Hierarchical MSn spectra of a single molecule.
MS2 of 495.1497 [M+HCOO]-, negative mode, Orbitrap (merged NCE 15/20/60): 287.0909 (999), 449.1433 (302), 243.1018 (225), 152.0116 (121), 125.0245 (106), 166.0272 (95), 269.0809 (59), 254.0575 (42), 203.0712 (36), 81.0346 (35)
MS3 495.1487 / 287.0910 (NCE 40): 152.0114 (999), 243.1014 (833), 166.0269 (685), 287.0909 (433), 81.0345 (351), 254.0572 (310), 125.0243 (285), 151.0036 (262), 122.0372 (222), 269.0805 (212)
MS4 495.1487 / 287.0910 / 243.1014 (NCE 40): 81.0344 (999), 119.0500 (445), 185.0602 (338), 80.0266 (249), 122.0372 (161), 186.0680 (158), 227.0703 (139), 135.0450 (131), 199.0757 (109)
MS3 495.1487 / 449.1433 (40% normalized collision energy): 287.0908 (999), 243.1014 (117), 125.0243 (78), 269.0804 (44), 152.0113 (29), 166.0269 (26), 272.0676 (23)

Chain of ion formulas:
C23H27O12-, minus C7H12O7 gives C16H15O5-, minus CO2 gives C15H15O3-
C23H27O12-, minus CH2O2 gives C22H25O10-
Q: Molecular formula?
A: C22H26O10
Q: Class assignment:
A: Flavonoids / Flavonoid glycosides
Q: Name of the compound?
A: Asebotin
Q: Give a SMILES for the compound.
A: COc1cc(O)c(C(=O)CCc2ccc(O)cc2)c(OC2OC(CO)C(O)C(O)C2O)c1
Q: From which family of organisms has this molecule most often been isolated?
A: Ericaceae
